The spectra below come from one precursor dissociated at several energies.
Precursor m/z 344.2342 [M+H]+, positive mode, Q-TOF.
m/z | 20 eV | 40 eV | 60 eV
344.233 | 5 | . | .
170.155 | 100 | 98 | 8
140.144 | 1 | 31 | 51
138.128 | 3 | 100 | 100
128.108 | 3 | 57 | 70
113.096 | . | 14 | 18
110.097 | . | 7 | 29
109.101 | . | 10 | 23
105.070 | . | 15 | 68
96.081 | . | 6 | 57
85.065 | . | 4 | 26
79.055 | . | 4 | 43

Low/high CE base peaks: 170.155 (C10H20NO+) / 138.128 (C9H16N+).
Question: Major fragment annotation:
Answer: 170.155 C10H20NO+; 140.144 C9H18N+; 138.128 C9H16N+; 128.108 C7H14NO+; 113.096 C7H13O+; 110.097 C7H12N+; 109.101 C8H13+; 105.070 C8H9+
Question: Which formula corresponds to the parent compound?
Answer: C20H29N3O2
Question: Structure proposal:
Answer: CCCC1(COC)CCCN1Cc1nc(Cc2ccccc2C)no1
Question: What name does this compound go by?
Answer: 5-{[2-(methoxymethyl)-2-propylpyrrolidin-1-yl]methyl}-3-[(2-methylphenyl)methyl]-1,2,4-oxadiazole
